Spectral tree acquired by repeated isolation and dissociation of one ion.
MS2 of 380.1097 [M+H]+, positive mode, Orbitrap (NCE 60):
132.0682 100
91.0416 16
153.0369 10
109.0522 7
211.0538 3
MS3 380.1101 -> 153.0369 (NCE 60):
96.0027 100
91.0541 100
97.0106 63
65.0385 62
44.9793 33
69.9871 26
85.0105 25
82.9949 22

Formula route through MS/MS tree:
C17H22N3O3S2+ -(C9H13N3O2S)-> C8H9OS+
{"formula": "C17H21N3O3S2", "smiles": "CCCc1cc(C(=O)NN=C(C)c2ccc(NS(C)(=O)=O)cc2)cs1", "name": "N-(4-{N-[(5-propyl-3-thienyl)carbonyl]ethanehydrazonoyl}phenyl)methanesulfonamide"}
